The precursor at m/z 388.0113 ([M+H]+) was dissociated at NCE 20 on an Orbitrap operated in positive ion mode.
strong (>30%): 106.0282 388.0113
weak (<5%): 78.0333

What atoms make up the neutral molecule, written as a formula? C17H14BrN3OS. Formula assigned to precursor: C17H15BrN3OS+. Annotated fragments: 106.0282 C6H4NO+. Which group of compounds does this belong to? Organosulfur compounds > Thioethers > Aryl thioethers. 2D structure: c1cc(Br)ccc1Sc1c(C)nn(C(=O)c2cccnc2)c1C.
